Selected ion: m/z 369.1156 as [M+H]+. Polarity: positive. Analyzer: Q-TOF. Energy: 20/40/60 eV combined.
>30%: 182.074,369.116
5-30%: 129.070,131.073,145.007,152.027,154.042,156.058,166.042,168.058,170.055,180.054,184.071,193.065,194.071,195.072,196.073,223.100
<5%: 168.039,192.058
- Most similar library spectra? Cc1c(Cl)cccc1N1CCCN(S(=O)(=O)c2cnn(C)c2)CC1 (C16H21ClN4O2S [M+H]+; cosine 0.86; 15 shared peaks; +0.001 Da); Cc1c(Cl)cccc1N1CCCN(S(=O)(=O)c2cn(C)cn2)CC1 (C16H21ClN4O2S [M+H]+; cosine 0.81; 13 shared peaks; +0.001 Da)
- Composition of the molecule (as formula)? C16H21ClN4O2S
- formula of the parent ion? C16H22ClN4O2S+
- Fragmentation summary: 182.074 C10H13ClN+; 168.058 C9H11ClN+; 166.042 C9H9ClN+; 154.042 C8H9ClN+; 145.007 C4H5N2O2S+
- Give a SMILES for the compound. Cc1c(Cl)cccc1N1CCCN(S(=O)(=O)c2ccnn2C)CC1
- Compound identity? 1-(3-chloro-2-methylphenyl)-4-[(1-methyl-1H-pyrazol-5-yl)sulfonyl]-1,4-diazepane
